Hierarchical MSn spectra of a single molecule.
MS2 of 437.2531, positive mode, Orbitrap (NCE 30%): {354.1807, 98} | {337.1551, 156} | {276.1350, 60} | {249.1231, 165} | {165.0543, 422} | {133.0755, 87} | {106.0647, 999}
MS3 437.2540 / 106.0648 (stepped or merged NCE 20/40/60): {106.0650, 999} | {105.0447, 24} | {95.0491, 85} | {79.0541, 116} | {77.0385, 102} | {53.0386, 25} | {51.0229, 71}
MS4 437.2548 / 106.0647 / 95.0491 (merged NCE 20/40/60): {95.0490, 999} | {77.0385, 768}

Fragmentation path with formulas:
C25H33N4O3+, minus C18H25N3O3 gives C7H8N+
1. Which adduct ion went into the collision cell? [M+H]+
2. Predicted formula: C25H32N4O3
3. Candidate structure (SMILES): COc1cccc(C(=O)N2CCC3(C2)NCc2ccccc2N=C3NC(C)(C)C)c1OC
